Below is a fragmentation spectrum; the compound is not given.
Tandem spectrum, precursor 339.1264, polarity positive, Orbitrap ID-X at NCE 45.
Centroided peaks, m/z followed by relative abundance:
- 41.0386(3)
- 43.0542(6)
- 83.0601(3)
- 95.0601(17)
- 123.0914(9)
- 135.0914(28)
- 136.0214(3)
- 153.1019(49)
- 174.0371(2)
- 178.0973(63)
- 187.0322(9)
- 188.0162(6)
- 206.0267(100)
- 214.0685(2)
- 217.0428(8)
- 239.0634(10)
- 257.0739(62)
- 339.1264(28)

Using [M+H]+, the arithmetic 339.1264 - 1.0073 gives 338.1191 Da for M.
Formula: C18H18N4OS, -3.0 ppm, RDBE 12 (one of 37 candidates at 5 ppm).
Key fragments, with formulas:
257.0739 C14H13N2OS+, loss of C4H6N2
239.0634 C14H11N2S+, loss of C4H8N2O
178.0973 C9H12N3O+, loss of C9H7NS
135.0914 C8H11N2+, loss of C10H8N2OS
95.0601 C5H7N2+, loss of C13H12N2OS
Spectrum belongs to 4-{3-[(4-methyl-1H-pyrazol-1-yl)methyl]azetidine-1-carbonyl}-2-phenyl-1,3-thiazole (C18H18N4OS); structure given as Cc1cnn(CC2CN(C(=O)c3csc(-c4ccccc4)n3)C2)c1.
